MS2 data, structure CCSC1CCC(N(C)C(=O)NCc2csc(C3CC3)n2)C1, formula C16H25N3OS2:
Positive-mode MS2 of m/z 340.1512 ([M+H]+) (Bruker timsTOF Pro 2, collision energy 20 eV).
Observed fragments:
S (30-100%): [160.1159 [C8H18NS+],181.0435 [C8H9N2OS+]]
M (5-30%): [138.0378 [C7H8NS+],186.0955 [C9H16NOS+],340.1527 [C16H26N3OS2+]]
W (0-5%): [129.0737 [C7H13S+]]
